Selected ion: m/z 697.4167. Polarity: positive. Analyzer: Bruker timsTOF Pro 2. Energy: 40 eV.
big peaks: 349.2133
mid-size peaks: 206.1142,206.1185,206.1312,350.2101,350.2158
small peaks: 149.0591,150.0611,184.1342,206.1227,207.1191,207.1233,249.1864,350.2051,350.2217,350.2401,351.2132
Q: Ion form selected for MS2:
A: [2M+H]+
Q: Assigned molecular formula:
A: C19H28N2O4
Q: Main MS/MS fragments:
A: 349.2133 C19H29N2O4+; 206.1185 C12H16NO2+; 184.1342 C10H18NO2+; 149.0591 C9H9O2+
Q: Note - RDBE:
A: 7
Q: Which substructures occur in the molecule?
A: ester; amide; alcohol; methoxy; secondary amine; benzene ring
Q: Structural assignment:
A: COC(=O)c1ccc(CNC(C)(C)C(=O)NC2CCC(O)CC2)cc1
Q: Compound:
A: methyl 4-[({1-[(4-hydroxycyclohexyl)carbamoyl]-1-methylethyl}amino)methyl]benzoate
